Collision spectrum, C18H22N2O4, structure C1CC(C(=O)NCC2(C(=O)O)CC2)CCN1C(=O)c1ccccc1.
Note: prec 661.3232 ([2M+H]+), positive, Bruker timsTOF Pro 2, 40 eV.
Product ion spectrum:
moz: [331.1662, 313.1544, 216.1022, 215.1182, 209.1285, 105.0349]
I: [100, 8, 3, 12, 3, 3]
label: ["C18H23N2O4+", "C18H21N2O3+", "C13H14NO2+", "C13H15N2O+", "C11H17N2O2+", "C7H5O+"]
